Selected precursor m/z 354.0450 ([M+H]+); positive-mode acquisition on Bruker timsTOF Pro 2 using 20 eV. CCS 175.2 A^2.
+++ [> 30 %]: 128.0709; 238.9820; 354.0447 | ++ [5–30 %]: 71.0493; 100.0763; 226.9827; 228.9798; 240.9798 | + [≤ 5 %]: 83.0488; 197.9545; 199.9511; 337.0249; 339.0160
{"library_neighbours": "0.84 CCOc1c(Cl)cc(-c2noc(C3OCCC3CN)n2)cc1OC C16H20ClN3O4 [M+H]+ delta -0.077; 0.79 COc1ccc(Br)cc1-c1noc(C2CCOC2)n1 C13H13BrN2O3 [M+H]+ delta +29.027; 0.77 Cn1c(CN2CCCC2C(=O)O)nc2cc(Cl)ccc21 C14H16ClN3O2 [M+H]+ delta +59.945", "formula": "C14H16BrN3O3", "fragments": "238.9820 C9H8BrN2O+, 226.9827 C8H8BrN2O+, 100.0763 C5H10NO+, 71.0493 C4H7O+", "smiles": "COc1ccc(Br)cc1-c1noc(C2OCCC2CN)n1"}
